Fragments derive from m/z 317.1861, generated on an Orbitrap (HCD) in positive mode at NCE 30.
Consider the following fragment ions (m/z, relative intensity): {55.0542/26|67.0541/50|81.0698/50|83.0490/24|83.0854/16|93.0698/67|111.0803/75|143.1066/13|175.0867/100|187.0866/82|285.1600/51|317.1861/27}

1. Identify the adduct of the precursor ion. [M+H]+
2. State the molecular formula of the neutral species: C18H24N2O3
3. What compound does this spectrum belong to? 2-cyclopropyl-N-[2-methoxy-1-(oxan-4-yl)ethyl]-1,3-benzoxazol-6-amine
4. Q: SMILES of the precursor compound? COCC(Nc1ccc2nc(C3CC3)oc2c1)C1CCOCC1
